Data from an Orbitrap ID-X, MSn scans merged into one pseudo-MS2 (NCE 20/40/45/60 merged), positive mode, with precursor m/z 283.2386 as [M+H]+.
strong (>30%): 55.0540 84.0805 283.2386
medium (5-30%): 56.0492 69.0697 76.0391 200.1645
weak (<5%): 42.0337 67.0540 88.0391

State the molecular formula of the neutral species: C16H30N2O2. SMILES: CC1(C)CCC(C)(C)N(C(=O)COC2CCNCC2)C1. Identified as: 2-(piperidin-4-yloxy)-1-(2,2,5,5-tetramethylpiperidin-1-yl)ethan-1-one.
